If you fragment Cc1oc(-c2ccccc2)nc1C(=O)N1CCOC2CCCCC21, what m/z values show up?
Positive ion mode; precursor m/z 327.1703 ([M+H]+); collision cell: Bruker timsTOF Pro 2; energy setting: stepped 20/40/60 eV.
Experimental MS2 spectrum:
mzs: [89.0394,116.0503,144.0454,158.0610,185.0718,186.0563,229.0985,327.1711]
intensities: [8,86,26,16,25,100,90,54]
label: [null,"C8H6N+","C9H6NO+","C10H8NO+","C11H9N2O+","C11H8NO2+","C13H13N2O2+","C19H23N2O3+"]
Ion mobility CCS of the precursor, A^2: 178.8
